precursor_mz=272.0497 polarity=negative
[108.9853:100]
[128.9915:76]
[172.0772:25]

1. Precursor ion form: [M-H]-
2. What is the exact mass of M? 273.0568
3. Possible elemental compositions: C12H13ClFNO3 (+0.6 ppm), C13H8F5N (-2.6 ppm), C21H7N (-3.2 ppm), C8H11F4N3OS (+4.0 ppm); 19 CHNOPSFCl formulas within 5 ppm
4. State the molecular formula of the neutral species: C12H13ClFNO3
5. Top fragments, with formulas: 172.0772 C11H10NO-, 128.9915 C6H3ClF-, 108.9853 C6H2Cl-
6. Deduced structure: CCC(C(=O)O)N(C)C(=O)c1ccc(Cl)c(F)c1
7. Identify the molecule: 2-[1-(4-chloro-3-fluorophenyl)-N-methylformamido]butanoic acid
8. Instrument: Orbitrap ID-X
9. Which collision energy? NCE 60
